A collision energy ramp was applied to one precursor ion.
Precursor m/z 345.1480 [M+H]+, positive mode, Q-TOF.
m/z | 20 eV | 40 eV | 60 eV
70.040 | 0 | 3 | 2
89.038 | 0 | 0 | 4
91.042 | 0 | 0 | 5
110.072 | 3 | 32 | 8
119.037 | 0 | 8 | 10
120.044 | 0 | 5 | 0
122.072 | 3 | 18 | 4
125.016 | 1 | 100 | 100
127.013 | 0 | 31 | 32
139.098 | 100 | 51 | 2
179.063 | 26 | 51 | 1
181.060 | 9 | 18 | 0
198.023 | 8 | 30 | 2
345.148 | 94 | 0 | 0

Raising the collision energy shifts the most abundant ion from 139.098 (C6H11N4+) to 125.016 (C7H6Cl+).
Question: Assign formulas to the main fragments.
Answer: 179.063 C11H12Cl+; 139.098 C6H11N4+; 125.016 C7H6Cl+; 122.072 C6H8N3+; 110.072 C5H8N3+
Question: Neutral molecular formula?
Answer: C18H21ClN4O
Question: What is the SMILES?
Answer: O=C(NCc1nncn1C1CC1)C1(c2ccc(Cl)cc2)CCCC1
